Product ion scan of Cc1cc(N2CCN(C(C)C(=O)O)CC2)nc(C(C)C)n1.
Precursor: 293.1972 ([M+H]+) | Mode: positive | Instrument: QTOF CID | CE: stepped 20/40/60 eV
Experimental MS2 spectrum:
135.092|5
136.098|11
137.105|6
164.119|13
165.126|9
178.135|18
221.177|54
293.198|100
Ion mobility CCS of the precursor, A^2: 176.2
